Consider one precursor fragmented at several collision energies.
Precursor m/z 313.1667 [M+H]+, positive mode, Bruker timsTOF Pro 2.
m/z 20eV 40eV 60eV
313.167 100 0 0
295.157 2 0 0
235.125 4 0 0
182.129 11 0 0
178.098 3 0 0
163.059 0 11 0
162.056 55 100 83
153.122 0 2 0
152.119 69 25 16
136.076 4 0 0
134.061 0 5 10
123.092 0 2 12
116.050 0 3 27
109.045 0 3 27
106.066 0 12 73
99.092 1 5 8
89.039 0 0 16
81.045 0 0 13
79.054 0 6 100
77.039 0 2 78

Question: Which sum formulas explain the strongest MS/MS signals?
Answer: 162.056 C9H8NO2+, 152.119 C8H14N3+, 123.092 C7H11N2+, 116.050 C8H6N+, 106.066 C7H8N+, 81.045 C4H5N2+
Question: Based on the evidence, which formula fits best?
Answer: C17H20N4O2
Question: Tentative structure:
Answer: O=C(c1ccc(C2CC2)nc1O)N1CCCC(c2ccn[nH]2)C1
